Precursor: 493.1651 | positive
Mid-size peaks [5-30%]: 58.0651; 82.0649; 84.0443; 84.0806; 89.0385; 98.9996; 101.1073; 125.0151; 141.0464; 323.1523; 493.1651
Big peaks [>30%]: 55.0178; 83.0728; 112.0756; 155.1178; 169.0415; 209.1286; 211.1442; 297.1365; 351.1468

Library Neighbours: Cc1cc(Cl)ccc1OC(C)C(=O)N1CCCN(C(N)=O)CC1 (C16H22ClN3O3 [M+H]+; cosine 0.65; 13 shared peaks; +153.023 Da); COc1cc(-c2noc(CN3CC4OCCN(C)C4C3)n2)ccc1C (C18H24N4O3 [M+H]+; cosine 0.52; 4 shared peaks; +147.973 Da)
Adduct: [M+H]+
Neutral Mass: 492.1583
Formula: C25H30Cl2N2O4
Smiles: Cc1cc(Cl)ccc1OC(C)C(=O)N1CCCN(C(=O)C(C)Oc2ccc(Cl)cc2C)CC1
Name: 1,4-bis[2-(4-chloro-2-methylphenoxy)propanoyl]-1,4-diazepane
Instrument: Orbitrap ID-X, MSn scans merged into one pseudo-MS2
Collision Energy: stepped or merged NCE 20/30/40/60
